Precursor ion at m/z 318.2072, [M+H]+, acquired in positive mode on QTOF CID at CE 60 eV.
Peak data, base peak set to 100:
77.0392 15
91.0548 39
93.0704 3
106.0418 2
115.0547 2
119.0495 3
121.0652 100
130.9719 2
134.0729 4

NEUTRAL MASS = 317.1991
PRECURSOR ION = C19H28NO3+
FRAGMENTS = 121.0652 C8H9O+, 91.0548 C7H7+, 77.0392 C6H5+
DIAGNOSTIC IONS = 121.0652 = methoxybenzyl; 91.0548 = benzyl/tropylium; 77.0392 = phenyl
FORMULA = C19H27NO3
RDBE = 7
GROUPS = amide, methoxy, benzene ring
SMILES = COc1ccc(CC(C)N(C)C(=O)C2CC23CCOCC3)cc1
